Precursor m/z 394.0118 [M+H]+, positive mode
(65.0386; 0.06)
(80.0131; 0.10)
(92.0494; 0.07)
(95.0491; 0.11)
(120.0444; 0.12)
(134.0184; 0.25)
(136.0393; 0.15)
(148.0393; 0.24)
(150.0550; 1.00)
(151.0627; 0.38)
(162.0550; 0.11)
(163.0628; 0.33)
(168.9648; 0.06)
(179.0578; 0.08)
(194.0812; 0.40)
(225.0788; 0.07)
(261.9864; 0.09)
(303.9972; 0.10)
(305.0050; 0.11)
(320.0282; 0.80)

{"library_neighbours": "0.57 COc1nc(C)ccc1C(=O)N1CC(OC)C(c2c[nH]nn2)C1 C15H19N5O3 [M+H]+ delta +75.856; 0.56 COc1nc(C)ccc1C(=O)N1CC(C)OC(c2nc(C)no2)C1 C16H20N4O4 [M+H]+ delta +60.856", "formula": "C17H16BrNO3S", "class": "Methoxybenzenes", "smiles": "COc1ccc(N2C(=O)CSC2c2cccc(Br)c2)c(OC)c1", "instrument": "Orbitrap ID-X, MSn scans merged into one pseudo-MS2", "collision_energy": "NCE 20/30/40/60 merged"}
